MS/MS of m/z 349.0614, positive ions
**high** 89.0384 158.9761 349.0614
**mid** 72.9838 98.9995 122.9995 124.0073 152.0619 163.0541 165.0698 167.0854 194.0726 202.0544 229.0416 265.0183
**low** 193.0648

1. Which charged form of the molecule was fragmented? [M+H]+
2. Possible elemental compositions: C15H14ClN4O2P (-0.5 ppm), C16H14Cl2N4O (-1.0 ppm), C11H10F6N2O4 (-1.0 ppm), C20H10F2N2S (+2.4 ppm), C10H8F4N8S (+3.6 ppm); 67 CHNOPSFCl formulas within 5 ppm
3. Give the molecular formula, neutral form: C16H14Cl2N4O
4. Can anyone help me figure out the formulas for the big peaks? 265.0183 C14H11Cl2O+, 158.9761 C7H5Cl2+, 124.0073 C7H5Cl+, 122.9995 C7H4Cl+, 89.0384 C7H5+
5. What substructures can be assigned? benzene ring; aryl chloride
6. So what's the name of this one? N-{3-[(2,4-dichlorobenzyl)oxy]benzyl}-1H-1,2,4-triazol-3-amine
7. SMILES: Clc1ccc(COc2cccc(CNc3ncn[nH]3)c2)c(Cl)c1
8. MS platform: Orbitrap ID-X, MSn scans merged into one pseudo-MS2
9. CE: stepped or merged NCE 20/30/40/45/60
